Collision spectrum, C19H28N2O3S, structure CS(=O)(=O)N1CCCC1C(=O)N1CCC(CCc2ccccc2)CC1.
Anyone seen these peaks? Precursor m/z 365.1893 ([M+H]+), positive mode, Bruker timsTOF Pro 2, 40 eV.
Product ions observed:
+++ (over 30%):
148.043
++ (5 to 30%):
70.067, 190.160, 218.156
CCS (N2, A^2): 191.6
